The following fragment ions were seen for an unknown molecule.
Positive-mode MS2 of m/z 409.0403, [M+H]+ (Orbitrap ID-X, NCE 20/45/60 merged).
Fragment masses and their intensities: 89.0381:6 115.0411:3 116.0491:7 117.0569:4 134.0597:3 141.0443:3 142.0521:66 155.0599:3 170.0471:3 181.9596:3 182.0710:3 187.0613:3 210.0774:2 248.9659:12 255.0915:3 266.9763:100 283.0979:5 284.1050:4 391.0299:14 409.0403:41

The [M+H]+ assignment implies a neutral mass of 409.0403 - 1.0073 = 408.0330 Da.
Elemental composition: C18H13BrN6O, -1.0 ppm, RDBE 15.
Working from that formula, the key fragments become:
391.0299 C18H12BrN6+, loss of water (H2O)
248.9659 C10H6BrN2O+, loss of C8H8N4
155.0599 C10H7N2+, loss of C8H7BrN4O
142.0521 C9H6N2+, loss of C9H8BrN4O
The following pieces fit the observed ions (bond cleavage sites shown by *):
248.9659 *C(=O)c1ccn(-c2ccc(Br)cc2)n1
142.0521 *c1ccc(-n2ccc(*)n2)cc1
Final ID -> O=C(Nc1cn[nH]c1-c1ccccn1)c1ccn(-c2ccc(Br)cc2)n1 | C18H13BrN6O
